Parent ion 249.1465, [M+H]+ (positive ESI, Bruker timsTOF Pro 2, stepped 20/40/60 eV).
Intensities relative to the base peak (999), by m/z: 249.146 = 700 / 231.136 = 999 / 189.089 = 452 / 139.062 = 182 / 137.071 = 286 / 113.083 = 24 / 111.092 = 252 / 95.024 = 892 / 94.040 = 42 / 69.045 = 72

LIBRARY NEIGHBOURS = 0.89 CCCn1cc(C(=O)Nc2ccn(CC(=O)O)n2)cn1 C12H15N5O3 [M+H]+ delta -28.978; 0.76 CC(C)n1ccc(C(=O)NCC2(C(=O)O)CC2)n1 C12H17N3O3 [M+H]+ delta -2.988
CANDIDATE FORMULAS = C11H16N6O (+2.7 ppm), C10H21ClN4O (-4.7 ppm), C13H22F2S (-7.3 ppm), C6H16F4N6 (+7.9 ppm), C15H20O3 (-8.1 ppm); 11 CHNOPSFCl formulas within 10 ppm
FORMULA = C11H16N6O
NAME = N-(1,5-dimethyl-1H-1,2,4-triazol-3-yl)-1-propyl-1H-pyrazole-4-carboxamide
SMILES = N(C(=O)c1cnn(CCC)c1)c1nc(C)n(C)n1
